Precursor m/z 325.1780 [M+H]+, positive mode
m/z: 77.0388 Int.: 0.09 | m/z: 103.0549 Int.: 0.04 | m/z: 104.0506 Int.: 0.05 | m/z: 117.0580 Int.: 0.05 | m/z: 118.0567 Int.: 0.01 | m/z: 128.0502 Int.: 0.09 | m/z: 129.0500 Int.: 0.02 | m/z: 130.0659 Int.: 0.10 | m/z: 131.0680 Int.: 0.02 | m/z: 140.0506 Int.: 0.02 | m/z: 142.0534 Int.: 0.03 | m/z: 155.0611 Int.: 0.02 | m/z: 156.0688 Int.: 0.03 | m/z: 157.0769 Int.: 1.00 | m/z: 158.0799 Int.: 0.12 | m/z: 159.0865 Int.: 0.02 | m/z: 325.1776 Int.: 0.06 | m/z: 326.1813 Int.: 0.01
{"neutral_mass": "324.1699", "formula": "C17H20N6O", "rdbe": "11", "groups": "methoxy, tertiary amine, benzene ring, pyrrolidine, pyrazole", "smiles": "COC1CN(Cc2cnn(-c3ccccc3)c2)CC1c1c[nH]nn1", "instrument": "Bruker timsTOF Pro 2", "collision_energy": "20/40/60 eV combined", "ccs": "182.6"}
